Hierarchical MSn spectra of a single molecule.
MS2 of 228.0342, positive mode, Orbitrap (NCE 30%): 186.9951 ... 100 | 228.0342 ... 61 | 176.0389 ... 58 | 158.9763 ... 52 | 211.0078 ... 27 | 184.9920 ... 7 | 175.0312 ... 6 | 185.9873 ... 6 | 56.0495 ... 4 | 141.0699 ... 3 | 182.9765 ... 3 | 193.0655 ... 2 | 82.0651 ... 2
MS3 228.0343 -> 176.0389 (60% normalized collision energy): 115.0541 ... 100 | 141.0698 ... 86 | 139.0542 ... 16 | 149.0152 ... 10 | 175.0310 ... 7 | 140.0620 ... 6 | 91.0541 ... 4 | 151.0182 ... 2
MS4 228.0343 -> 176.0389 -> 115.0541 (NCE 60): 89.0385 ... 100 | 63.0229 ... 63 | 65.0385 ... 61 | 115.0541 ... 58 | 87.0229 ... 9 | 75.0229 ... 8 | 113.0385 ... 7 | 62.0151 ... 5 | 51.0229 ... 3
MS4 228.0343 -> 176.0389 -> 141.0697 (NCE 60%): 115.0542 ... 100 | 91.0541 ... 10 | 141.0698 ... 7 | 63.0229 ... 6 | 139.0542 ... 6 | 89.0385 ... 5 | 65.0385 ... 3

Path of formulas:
C11H12Cl2N+ -(ClH3N)-> C11H9Cl+ -(C2H2Cl)-> C9H7+
C11H12Cl2N+ -(ClH3N)-> C11H9Cl+ -(Cl)-> C11H9+
{"adduct": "[M+H]+", "formula": "C11H11Cl2N", "smiles": "Clc1ccc(C23CNCC2C3)cc1Cl", "name": "Amitifadine"}
